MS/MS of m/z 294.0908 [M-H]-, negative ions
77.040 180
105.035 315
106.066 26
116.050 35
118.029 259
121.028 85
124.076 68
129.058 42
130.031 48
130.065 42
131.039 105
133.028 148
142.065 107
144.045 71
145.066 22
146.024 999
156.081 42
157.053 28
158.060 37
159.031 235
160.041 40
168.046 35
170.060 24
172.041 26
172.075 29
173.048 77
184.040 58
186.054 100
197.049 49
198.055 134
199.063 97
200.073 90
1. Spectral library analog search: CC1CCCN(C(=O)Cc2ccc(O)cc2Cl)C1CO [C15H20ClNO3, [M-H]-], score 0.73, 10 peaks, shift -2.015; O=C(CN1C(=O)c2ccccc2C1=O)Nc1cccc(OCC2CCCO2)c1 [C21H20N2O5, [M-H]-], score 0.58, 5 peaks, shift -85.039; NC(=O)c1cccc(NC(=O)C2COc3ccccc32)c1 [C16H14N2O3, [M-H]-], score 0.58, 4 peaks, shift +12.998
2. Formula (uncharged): C15H18ClNO3
3. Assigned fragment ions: 146.024 C8H4NO2-; 118.029 C7H4NO-; 105.035 C7H5O-
4. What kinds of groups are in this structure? amide, phenol, alcohol, benzene ring, pyrrolidine, aryl chloride
5. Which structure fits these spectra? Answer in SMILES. O=C(Cc1ccc(O)cc1Cl)N1CC2CCC(O)C2C1
6. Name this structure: 2-(2-chloro-4-hydroxyphenyl)-1-{4-hydroxy-octahydrocyclopenta[c]pyrrol-2-yl}ethan-1-one
7. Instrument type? Bruker timsTOF Pro 2
8. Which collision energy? 60 eV
9. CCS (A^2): 165.4
